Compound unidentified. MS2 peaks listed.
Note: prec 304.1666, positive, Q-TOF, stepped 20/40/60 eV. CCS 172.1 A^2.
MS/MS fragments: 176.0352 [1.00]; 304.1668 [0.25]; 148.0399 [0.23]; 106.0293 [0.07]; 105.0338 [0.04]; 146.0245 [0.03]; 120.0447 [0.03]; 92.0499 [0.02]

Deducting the [M+H]+ adduct from the precursor gives 304.1666 - 1.0073 = 303.1593 Da.
22 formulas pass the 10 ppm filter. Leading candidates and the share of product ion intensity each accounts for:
C9H21N9OS +1.1 ppm, 84%
C8H23ClFN7O2 +2.5 ppm, 73%
C16H21N3O3 +3.4 ppm, 100%
C14H23F2N3S +4.1 ppm, 72%
Consensus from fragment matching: C16H21N3O3 (+3.4 ppm error, RDBE 8).
Formulas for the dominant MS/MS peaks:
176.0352 C9H6NO3+, loss of C7H16N2
148.0399 C8H6NO2+, loss of C8H16N2O
146.0245 C8H4NO2+, loss of C8H18N2O
106.0293 C6H4NO+, loss of C10H18N2O2
105.0338 C7H5O+, loss of C9H17N3O2; benzoyl
Substructure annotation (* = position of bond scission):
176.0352 *C(=O)c1cccc2c1OCC(=O)N2
148.0399 *c1cccc2c1OCC(=O)N2
146.0245 *c1cccc2c1OCC(=O)N2
Solution: 8-(2-ethyl-4-methylpiperazine-1-carbonyl)-3,4-dihydro-2H-1,4-benzoxazin-3-one (C16H21N3O3), SMILES CCC1CN(C)CCN1C(=O)c1cccc2c1OCC(=O)N2.
